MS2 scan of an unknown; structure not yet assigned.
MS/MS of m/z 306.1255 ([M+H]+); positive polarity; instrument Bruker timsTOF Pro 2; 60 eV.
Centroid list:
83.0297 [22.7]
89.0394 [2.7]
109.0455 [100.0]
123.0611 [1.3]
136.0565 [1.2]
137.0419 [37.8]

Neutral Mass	305.1176
Precursor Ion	C15H17FN3O3+
Fragments	109.0455 C7H6F+
Diagnostic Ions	109.0455 = fluorobenzyl
Formula	C15H16FN3O3
Smiles	Cc1cc(C(=O)NC2COCC2Oc2cn[nH]c2)ccc1F
